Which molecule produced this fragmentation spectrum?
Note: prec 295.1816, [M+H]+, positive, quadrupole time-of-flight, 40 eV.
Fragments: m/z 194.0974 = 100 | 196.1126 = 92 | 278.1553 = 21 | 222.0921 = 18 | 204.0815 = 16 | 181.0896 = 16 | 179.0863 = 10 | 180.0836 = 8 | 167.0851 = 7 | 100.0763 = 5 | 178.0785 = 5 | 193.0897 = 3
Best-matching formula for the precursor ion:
C19H23N2O+
Q: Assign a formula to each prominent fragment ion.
278.1553 C19H20NO+; 222.0921 C15H12NO+; 204.0815 C15H10N+; 196.1126 C14H14N+; 194.0974 C14H12N+; 181.0896 C13H11N+; 180.0836 C13H10N+; 179.0863 C14H11+
Deduce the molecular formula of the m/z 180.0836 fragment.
C13H10N+
Formula:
C19H22N2O
Detected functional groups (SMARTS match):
amide, primary amine, benzene ring
Top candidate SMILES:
c1c(-c2ccccc2)ccc2c1CCN2C(=O)CCCCN
